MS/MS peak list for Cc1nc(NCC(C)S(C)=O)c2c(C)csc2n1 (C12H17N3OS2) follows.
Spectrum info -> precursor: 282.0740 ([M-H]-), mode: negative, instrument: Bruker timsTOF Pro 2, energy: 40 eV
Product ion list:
DOMINANT [>30%] at m/z 218.076 [C11H12N3S-] / 136.009 / 162.013 [C7H4N3S-].
INTERMEDIATE [5-30%] at m/z 178.044 [C8H8N3S-] / 191.065 [C10H11N2S-].
MINOR [<5%] at m/z 188.026 / 188.030.
CCS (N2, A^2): 164.6
